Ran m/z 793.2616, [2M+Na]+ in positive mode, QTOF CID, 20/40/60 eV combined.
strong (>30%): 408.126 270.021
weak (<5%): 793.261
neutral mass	385.1359
formula	C18H24FNO5S
